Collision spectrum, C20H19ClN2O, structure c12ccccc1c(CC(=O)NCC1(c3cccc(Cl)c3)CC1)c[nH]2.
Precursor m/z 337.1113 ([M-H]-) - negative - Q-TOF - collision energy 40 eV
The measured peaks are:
130.0659 (100, C9H8N-), 128.0509 (53, C9H6N-), 337.1125 (51, C20H18ClN2O-), 151.0317 (9, C9H8Cl-), 173.0720 (6, C10H9N2O-), 157.0530 (4)
Ion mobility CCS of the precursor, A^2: 177.7
